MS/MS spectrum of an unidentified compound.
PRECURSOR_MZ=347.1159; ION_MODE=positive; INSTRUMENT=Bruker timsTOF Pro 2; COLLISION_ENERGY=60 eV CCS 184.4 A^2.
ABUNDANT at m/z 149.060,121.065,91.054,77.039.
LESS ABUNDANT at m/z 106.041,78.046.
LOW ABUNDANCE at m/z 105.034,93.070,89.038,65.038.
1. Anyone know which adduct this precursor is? [M+H]+
2. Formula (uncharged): C18H19ClN2O3
3. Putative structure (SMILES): c1c(OC)ccc(C(=O)NCCNC(=O)c2ccccc2Cl)c1C
4. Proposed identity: 2-chloro-N-{2-[(4-methoxy-2-methylphenyl)formamido]ethyl}benzamide
